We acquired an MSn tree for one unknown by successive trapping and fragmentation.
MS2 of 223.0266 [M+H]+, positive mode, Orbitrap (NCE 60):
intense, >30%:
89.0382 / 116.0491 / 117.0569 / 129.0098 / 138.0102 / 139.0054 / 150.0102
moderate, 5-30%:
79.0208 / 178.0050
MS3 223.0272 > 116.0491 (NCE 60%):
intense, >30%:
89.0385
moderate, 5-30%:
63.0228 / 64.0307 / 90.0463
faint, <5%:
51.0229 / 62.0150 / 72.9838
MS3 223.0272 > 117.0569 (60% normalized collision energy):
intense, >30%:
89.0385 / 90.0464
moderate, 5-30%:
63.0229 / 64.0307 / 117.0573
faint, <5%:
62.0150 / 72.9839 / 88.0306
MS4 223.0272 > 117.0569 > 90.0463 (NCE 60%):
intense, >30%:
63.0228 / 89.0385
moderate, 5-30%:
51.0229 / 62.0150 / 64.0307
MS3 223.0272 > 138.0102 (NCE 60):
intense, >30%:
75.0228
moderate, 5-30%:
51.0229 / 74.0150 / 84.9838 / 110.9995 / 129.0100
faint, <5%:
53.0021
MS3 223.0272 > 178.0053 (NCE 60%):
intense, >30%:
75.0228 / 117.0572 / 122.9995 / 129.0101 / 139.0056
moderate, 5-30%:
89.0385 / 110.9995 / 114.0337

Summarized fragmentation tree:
C10H8ClN2O2+ -(CH3NO)-> C9H5ClNO+
Question: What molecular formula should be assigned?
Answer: C10H7ClN2O2
Question: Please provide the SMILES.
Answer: O=C(O)c1cnn(-c2ccccc2Cl)c1
